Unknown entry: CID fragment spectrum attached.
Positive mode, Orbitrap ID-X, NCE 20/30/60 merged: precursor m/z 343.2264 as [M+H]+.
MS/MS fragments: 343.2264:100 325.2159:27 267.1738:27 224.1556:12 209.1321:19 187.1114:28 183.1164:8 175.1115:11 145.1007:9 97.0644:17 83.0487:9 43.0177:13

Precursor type [M+H]+; M(neutral) = 343.2264 - 1.0073 = 342.2191 Da.
Mass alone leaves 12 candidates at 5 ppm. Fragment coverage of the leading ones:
C12H28F2N6O3 +0.1 ppm, 68%
C22H30O3 -1.1 ppm, 100%
C13H32FN4O3P -1.4 ppm, 52%
C16H31N4O2P +1.9 ppm, 54%
C15H27FN6O2 +3.4 ppm, 65%
Assigned: C22H30O3; ppm error -1.1; rings + double bonds 8.
With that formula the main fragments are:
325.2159 C22H29O2+, loss of water (H2O)
267.1738 C19H23O+, loss of C3H8O2
209.1321 C16H17+, loss of C6H14O3
187.1114 C13H15O+, loss of C9H16O2
97.0644 C6H9O+, loss of C16H22O2
Give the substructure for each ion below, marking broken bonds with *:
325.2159 *C1(C(C)=O)CCC2C3C=C(C)C4=CC(=O)CCC4(C)C3CCC21C
267.1738 *CCC1C2C=C(C)C3=CC(=O)CCC3(C)C2CCC1(*)C
187.1114 *CC1C(*)C=C(C)C2=CC(=O)CCC21C
What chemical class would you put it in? Steroids and steroid derivatives / Pregnane steroids
The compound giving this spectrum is megestrol, C22H30O3, SMILES CC(=O)C1(O)CCC2C3C=C(C)C4=CC(=O)CCC4(C)C3CCC21C.
